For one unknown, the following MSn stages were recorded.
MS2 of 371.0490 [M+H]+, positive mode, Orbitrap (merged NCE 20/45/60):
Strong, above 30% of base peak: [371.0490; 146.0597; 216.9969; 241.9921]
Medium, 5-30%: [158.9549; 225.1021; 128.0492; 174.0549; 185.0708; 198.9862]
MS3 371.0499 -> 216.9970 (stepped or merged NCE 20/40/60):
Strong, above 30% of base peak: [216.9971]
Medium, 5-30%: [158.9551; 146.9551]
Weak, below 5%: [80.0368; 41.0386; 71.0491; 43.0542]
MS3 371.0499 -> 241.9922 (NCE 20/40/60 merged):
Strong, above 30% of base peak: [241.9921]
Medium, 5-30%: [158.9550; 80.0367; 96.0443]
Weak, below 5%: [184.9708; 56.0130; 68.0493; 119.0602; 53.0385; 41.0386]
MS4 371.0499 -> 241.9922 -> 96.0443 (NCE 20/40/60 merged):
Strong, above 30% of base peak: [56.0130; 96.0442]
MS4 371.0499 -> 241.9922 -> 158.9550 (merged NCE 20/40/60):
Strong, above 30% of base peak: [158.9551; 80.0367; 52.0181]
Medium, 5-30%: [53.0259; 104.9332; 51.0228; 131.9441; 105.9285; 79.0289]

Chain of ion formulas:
C17H16BrN4O+ -(C9H7N)-> C8H9BrN3O+ -(C3H3BrN2)-> C5H6NO+
C17H16BrN4O+ -(C9H7N)-> C8H9BrN3O+ -(C4H5NO)-> C4H4BrN2+
formula: C17H15BrN4O
smiles: C1C(Cn2cc(Br)cn2)CN1C(=O)c1ccc2ccccc2n1
